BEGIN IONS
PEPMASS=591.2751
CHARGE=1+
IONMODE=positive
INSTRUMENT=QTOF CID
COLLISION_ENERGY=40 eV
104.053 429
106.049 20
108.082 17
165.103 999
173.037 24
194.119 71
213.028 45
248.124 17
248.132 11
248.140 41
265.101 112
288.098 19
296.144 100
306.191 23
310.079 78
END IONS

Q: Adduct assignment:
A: [2M+H]+
Q: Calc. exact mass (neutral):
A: 295.1354
Q: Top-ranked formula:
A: C14H21N3O2S
Q: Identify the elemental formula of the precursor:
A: C28H43N6O4S2+
Q: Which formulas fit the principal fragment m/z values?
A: 248.140 C13H18N3O2+; 165.103 C9H13N2O+; 104.053 C4H10NS+
Q: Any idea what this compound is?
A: 3-[(2R)-2-amino-4-(methylsulfanyl)butanamido]-N,4-dimethylbenzamide
Q: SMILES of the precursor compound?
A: CNC(=O)c1ccc(C)c(NC(=O)C(N)CCSC)c1
